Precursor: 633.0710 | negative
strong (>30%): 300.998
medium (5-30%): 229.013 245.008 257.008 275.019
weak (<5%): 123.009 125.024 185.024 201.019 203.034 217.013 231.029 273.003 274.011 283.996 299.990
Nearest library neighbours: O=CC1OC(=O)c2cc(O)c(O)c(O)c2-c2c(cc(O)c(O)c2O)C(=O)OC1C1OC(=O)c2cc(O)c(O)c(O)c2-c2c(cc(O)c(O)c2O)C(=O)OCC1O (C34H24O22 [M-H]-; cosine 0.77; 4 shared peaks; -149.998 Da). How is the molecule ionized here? [M-H]-. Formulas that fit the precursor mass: C31H13F3N8O3S (-0.1 ppm), C26H21Cl2FN6O8 (+0.1 ppm), C24H25ClFN2O13P (+2.5 ppm), C28H15Cl2F3N10O (+3.7 ppm), C27H22O18 (-3.7 ppm); 642 CHNOPSFCl formulas within 5 ppm. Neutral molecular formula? C27H22O18. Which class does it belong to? Phenylpropanoids and polyketides > Tannins > Hydrolyzable tannins. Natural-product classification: Shikimates and Phenylpropanoids > Phenolic acids (C6-C1) > Gallotannins. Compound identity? Corilagin. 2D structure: O=C(OC1OC2COC(=O)c3cc(O)c(O)c(O)c3-c3c(cc(O)c(O)c3O)C(=O)OC(C2O)C1O)c1cc(O)c(O)c(O)c1. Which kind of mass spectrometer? Orbitrap ID-X. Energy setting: NCE 60.
